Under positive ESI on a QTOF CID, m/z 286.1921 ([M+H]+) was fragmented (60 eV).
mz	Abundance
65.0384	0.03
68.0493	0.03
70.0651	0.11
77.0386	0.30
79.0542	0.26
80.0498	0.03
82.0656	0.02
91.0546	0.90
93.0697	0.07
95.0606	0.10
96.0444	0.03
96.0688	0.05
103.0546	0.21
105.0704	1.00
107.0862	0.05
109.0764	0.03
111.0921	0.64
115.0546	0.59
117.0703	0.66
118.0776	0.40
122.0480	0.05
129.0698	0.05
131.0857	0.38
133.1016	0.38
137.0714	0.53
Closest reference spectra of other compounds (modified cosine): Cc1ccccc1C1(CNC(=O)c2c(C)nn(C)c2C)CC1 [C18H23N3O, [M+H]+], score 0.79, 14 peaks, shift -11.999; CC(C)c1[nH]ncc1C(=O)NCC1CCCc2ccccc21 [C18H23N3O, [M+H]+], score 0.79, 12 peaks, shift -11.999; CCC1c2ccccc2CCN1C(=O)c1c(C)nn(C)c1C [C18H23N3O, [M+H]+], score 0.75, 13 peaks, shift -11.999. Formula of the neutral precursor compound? C17H23N3O. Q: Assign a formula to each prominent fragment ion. 137.0714 C7H9N2O+, 131.0857 C10H11+, 118.0776 C9H10+, 117.0703 C9H9+, 115.0546 C9H7+, 111.0921 C6H11N2+, 105.0704 C8H9+, 91.0546 C7H7+. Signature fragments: 91.0546 = benzyl/tropylium, 77.0386 = phenyl. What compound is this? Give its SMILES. Cc1ccc(C)c(C(C)NC(=O)c2c(C)nn(C)c2C)c1. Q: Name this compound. N-[1-(2,5-dimethylphenyl)ethyl]-1,3,5-trimethyl-1H-pyrazole-4-carboxamide.
